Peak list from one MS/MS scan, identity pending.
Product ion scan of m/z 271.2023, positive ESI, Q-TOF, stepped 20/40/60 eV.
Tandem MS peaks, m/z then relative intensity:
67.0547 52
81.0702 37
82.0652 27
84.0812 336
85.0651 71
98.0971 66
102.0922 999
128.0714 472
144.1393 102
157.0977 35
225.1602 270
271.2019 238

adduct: [M+H]+
formula: C14H26N2O3
groups: alcohol, urea, pyrrolidine
smiles: CCOC1CC(CCNC(=O)N2CCCC2CO)C1
